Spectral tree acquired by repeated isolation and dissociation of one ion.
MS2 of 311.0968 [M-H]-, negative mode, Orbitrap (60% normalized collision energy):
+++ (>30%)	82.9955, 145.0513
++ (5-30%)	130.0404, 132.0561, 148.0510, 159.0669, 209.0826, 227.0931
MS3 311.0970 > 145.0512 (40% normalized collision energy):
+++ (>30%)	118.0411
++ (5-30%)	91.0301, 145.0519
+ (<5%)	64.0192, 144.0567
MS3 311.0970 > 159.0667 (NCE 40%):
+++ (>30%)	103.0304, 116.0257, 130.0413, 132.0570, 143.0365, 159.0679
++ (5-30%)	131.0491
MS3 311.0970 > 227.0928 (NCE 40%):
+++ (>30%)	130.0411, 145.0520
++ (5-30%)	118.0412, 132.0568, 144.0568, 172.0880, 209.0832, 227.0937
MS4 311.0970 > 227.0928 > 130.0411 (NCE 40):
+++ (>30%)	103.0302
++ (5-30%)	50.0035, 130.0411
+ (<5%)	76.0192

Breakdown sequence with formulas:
C16H15N4OS- -(C9H10OS)-> C7H5N4-
C16H15N4OS- -(C8H8OS)-> C8H7N4-
C16H15N4OS- -(C4H4S)-> C12H11N4O- -(C5H7NO)-> C7H4N3-
1. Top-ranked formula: C16H16N4OS
2. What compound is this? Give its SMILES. OC(CNc1ncnc2ncccc12)(c1cccs1)C1CC1
